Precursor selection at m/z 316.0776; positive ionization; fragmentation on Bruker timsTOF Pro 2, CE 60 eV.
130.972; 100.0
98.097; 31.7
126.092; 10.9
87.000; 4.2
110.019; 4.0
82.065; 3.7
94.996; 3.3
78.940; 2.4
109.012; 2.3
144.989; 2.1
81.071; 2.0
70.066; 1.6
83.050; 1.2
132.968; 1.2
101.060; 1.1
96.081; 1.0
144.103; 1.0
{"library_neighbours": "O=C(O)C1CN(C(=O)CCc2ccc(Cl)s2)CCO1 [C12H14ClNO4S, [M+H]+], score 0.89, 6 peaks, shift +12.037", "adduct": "[M+H]+", "formula": "C14H18ClNO3S", "fragments": "130.972 C5H4ClS+, 126.092 C7H12NO+, 110.019 C6H6S+, 98.097 C6H12N+, 82.065 C5H8N+", "smiles": "CC1C(C(=O)O)CCCN1C(=O)CCc1cc(Cl)cs1"}
